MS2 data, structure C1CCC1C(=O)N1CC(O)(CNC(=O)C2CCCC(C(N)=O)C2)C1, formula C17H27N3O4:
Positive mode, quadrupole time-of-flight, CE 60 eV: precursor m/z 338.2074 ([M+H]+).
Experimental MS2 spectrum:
{"mz": [68.049,77.038,79.055,81.070,83.085,85.077,86.061,108.081,109.064,126.092,140.070,154.089], "rel": [85,64,126,1000,330,62,225,311,65,275,54,71]}
